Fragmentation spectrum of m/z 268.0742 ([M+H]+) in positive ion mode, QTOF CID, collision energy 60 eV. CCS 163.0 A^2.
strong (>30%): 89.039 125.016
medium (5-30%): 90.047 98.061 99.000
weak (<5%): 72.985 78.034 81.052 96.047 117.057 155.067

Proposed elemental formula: C13H14ClNO3. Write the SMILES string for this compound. O=C(Cc1cccc(Cl)c1)NC1CC(C(=O)O)C1.
